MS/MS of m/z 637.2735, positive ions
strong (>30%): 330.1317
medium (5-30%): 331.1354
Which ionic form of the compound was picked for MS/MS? [2M+Na]+
Neutral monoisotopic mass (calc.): 307.1420
Assigned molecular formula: C16H21NO5
Peak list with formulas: 330.1317 C16H21NNaO5+
How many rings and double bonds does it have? 7
Instrument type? Bruker timsTOF Pro 2
Which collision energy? 20 eV
CCS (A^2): 231.7
